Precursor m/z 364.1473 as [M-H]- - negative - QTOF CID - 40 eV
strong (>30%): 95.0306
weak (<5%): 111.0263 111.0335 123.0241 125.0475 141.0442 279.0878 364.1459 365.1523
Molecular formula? C21H20FN3O2. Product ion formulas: 95.0306 C6H4F-. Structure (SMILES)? COc1ccc(F)cc1C(=O)Nc1c(C)c(C2CC2)nn1-c1ccccc1.
